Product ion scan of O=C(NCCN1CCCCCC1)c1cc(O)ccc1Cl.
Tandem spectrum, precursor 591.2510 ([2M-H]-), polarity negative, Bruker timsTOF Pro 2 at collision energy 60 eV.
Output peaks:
High [> 30 %]: m/z 295.122 [C15H20ClN2O2-]
Mid [5–30 %]: m/z 148.042 [C8H6NO2-]	259.143 [C15H19N2O2-]
